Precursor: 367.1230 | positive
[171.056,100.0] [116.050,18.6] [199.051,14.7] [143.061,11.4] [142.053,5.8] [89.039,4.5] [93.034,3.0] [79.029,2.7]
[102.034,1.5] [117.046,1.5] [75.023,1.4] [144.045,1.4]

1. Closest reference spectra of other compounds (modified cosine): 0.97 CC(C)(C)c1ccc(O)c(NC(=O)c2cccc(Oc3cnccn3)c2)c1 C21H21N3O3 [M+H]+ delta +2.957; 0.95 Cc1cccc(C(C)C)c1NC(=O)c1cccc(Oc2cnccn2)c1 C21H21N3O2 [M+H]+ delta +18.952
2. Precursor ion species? [M+H]+
3. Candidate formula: C19H18N4O2S
4. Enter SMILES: O=C(c1cccc(Oc2cnccn2)c1)N1CCCCC1c1nccs1
5. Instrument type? Bruker timsTOF Pro 2
6. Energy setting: 60 eV
7. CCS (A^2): 188.2
